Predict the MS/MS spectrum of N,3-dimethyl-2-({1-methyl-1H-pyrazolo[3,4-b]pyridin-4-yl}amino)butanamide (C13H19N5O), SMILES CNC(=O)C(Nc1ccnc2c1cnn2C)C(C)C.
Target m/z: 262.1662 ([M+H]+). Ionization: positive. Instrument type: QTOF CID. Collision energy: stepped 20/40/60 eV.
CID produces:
m/z 262.1671 I 100 ann C13H20N5O+
m/z 203.1297 I 78 ann C11H15N4+
m/z 149.0824 I 26 ann C7H9N4+
m/z 133.0638 I 19
m/z 160.0863 I 11
m/z 148.0753 I 10
m/z 189.1135 I 6 ann C10H13N4+
m/z 188.1058 I 6
m/z 187.0984 I 6 ann C10H11N4+
m/z 162.1006 I 2
